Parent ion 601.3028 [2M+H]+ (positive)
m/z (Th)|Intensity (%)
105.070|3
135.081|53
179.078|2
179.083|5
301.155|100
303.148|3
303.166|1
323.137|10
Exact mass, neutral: 300.1474
Suggest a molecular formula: C17H20N2O3
Structure, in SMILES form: COc1ccc(C)cc1CN(C)C(=O)c1ccn(C)c(=O)c1
Name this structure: N-[(2-methoxy-5-methylphenyl)methyl]-N,1-dimethyl-2-oxo-1,2-dihydropyridine-4-carboxamide
MS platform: Bruker timsTOF Pro 2
Collision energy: 40 eV
CCS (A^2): 240.2
